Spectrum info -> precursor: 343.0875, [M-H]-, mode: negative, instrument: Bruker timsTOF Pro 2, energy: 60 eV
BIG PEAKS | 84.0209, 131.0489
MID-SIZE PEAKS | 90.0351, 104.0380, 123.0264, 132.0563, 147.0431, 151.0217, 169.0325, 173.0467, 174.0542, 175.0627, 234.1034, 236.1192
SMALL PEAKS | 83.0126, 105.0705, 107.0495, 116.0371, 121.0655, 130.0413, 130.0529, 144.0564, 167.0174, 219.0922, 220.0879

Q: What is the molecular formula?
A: C16H16N4O3S
Q: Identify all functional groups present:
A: aniline nitrogen; sulfonamide; benzene ring
Q: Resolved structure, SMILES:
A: c1n[nH]c(=O)n1-c1cccc(NS(=O)(=O)c2cc(C)ccc2C)c1
